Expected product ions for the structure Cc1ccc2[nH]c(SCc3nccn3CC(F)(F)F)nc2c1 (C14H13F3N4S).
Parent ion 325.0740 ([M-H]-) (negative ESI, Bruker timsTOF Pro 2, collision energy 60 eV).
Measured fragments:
# mz intensity annotation
81.975 8.3
91.029 5.1 C5H3N2-
95.991 4.9 C4H2NS-
118.053 7.9 C7H6N2-
123.002 5.6 C5H3N2S-
131.061 12.0 C8H7N2-
155.062 4.3
156.056 6.9
161.018 24.4 C8H5N2S-
162.026 100.0 C8H6N2S-
180.057 13.2
194.072 3.7
197.083 13.5
220.075 4.3
221.083 33.6
231.066 4.3
233.080 4.1
237.037 3.5
264.045 5.7
265.053 3.8 C14H9N4S-
